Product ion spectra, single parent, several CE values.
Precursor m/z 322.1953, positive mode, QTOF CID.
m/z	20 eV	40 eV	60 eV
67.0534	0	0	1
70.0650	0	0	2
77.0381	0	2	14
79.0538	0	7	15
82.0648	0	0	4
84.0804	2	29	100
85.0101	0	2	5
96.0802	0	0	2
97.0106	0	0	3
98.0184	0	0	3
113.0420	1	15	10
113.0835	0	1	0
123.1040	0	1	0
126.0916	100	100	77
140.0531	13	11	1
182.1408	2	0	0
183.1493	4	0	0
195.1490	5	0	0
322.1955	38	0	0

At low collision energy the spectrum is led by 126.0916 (C7H12NO+); at high energy, 84.0804 (C5H10N+) takes over.
Question: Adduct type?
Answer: [M+H]+
Question: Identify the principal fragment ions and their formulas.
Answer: 140.0531 C7H10NS+; 126.0916 C7H12NO+; 84.0804 C5H10N+; 79.0538 C6H7+; 77.0381 C6H5+
Question: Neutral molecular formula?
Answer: C17H27N3OS
Question: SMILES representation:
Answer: CC(=O)N(CC1CCCN1Cc1ncc(C(C)C)s1)C1CC1
